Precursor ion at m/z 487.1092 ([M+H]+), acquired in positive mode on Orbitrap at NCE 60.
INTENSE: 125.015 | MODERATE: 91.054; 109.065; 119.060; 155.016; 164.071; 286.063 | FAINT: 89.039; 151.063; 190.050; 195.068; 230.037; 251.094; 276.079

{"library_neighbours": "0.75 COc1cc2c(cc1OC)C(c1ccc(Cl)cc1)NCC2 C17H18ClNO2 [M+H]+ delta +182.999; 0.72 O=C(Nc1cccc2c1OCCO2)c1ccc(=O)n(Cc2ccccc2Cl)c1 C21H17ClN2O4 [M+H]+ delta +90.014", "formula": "C24H23ClN2O5S", "diagnostic_ions": "125.015 = chlorobenzyl; 91.054 = benzyl/tropylium", "smiles": "c1(S(=O)(=O)N(CC(=O)Nc2ccc3c(c2)OCCO3)Cc2ccc(Cl)cc2)ccc(C)cc1", "name": "2-{(4-chlorobenzyl)[(4-methylphenyl)sulfonyl]amino}-N-(2,3-dihydro-1,4-benzodioxin-6-yl)acetamide"}
